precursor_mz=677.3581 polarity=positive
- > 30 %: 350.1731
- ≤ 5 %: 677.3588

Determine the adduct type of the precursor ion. [2M+Na]+. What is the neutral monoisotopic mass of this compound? 327.1834. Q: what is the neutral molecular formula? C20H25NO3. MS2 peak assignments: 350.1731 C20H25NNaO3+. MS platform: Bruker timsTOF Pro 2. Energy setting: 20 eV. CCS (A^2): 266.1.
